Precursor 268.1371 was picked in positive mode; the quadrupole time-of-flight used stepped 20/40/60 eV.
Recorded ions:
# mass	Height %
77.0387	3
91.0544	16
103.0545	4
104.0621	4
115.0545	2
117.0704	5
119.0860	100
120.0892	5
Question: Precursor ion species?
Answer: [M+H]+
Question: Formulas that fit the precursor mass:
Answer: C12H15F2N5 (+1.0 ppm), C14H21NO2S (+2.0 ppm), C11H20ClF2N3 (-5.8 ppm); 10 CHNOPSFCl formulas within 10 ppm
Question: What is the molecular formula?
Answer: C14H21NO2S
Question: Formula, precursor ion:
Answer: C14H22NO2S+
Question: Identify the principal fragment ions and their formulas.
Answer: 119.0860 C9H11+, 117.0704 C9H9+, 104.0621 C8H8+, 103.0545 C8H7+, 91.0544 C7H7+
Question: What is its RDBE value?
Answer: 5
Question: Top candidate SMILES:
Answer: C1CC(N(C)Cc2cc(C)ccc2C)CS1(=O)=O
Question: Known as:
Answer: 3-{[(2,5-dimethylphenyl)methyl](methyl)amino}-1lambda6-thiolane-1,1-dione
